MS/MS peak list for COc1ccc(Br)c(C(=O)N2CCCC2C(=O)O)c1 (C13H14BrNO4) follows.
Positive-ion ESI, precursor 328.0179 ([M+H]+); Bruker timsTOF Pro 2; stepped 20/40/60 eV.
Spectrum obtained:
212.956 100
169.937 22
184.961 19
154.950 11
78.048 7
282.014 7
328.019 4
CCS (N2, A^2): 160.4
